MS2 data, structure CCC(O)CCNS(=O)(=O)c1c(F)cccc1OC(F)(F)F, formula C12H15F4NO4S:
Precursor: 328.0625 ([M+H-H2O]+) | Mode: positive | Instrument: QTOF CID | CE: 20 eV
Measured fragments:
69.071	7 <C5H9+>
70.066	2 <C4H8N+>
84.082	2 <C5H10N+>
239.994	10 <C7H5F3NO3S+>
242.974	47 <C7H3F4O3S+>
251.995	3 <C8H5F3NO3S+>
260.000	5 <C7H6F4NO3S+>
272.000	100 <C8H6F4NO3S+>
328.063	28 <C12H14F4NO3S+>
